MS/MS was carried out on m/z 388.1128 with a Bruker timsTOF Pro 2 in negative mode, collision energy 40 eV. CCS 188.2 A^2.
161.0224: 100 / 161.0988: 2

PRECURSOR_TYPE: [M+HCOO]-
What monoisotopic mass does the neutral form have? 343.1144
Which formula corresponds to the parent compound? C15H16F3N3O3
Lost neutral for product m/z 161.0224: C9H13N3O4
Resolved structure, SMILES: Cc1noc(C)c1NC(=O)NCCOc1ccccc1C(F)(F)F
